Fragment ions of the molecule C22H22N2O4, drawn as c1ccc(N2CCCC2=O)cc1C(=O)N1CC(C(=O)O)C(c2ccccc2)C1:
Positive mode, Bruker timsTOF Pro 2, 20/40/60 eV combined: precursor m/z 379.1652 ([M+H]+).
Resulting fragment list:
S [>30%] | 160.0766, 188.0718, 379.1663
M [5-30%] | 117.0633, 132.0453, 361.1556
W [<5%] | 104.0506, 115.0552, 132.0814, 174.0920
CCS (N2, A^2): 192.9
